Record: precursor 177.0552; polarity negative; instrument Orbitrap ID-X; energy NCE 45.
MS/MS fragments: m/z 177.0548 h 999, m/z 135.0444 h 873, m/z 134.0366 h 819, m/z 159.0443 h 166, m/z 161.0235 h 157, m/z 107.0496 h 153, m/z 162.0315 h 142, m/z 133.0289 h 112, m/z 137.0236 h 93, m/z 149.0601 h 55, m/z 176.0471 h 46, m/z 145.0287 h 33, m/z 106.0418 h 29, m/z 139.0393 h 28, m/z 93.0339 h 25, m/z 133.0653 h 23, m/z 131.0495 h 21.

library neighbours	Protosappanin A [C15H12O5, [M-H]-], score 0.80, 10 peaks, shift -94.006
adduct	[M-H]-
neutral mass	178.0630
candidate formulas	C8H12F2S (-1.7 ppm), C5H11ClN4O (+1.9 ppm), C10H10O3 (-2.9 ppm)
formula	C10H10O3
neutral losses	CH3 (a methyl radical) to 162.0315; H2O (water) to 159.0443; CO (carbon monoxide) to 149.0601
rdbe	6
np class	Shikimates and Phenylpropanoids; Phenylpropanoids (C6-C3); Cinnamic acids and derivatives
smiles	C(=CC(C)=O)c1ccc(O)c(O)c1
name	Osmundacetone
main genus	Inonotus
